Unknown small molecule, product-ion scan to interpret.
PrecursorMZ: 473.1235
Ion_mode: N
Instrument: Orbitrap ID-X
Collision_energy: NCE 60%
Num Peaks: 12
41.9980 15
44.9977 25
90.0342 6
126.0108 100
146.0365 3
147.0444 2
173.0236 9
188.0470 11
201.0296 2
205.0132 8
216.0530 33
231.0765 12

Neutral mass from [M+HCOO]-: 473.1235 - 44.9982 = 428.1253 Da.
Mass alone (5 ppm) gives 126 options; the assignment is C21H21ClN4O4, error +0.4 ppm, RDBE 13.
MS2 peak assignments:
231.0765 C12H11N2O3-, loss of C10H11ClN2O3
146.0365 C7H4N3O-, loss of C15H18ClNO5
90.0342 C6H4N-, loss of C16H18ClN3O6
41.9980 CNO-, loss of C21H22ClN3O5; cyanate
Fragment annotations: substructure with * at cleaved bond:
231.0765 *n1nc(-c2ccc(OC)c(OC)c2)ccc1=O
90.0342 *Nc1ccccc1*
In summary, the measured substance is COc1ccc(-c2ccc(=O)n(CCNC(=O)Nc3ccccc3Cl)n2)cc1OC, of composition C21H21ClN4O4.
